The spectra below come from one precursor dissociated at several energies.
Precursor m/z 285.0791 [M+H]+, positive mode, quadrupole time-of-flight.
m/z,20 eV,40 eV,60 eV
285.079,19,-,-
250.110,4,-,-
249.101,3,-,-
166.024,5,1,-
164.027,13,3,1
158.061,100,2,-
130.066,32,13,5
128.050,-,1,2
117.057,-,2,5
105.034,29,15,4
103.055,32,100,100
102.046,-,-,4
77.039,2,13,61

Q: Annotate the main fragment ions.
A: 158.061 C10H8NO+, 130.066 C9H8N+, 77.039 C6H5+
Q: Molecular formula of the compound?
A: C16H13ClN2O
Q: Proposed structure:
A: c1(NCc2coc(-c3ccccc3)n2)ccccc1Cl
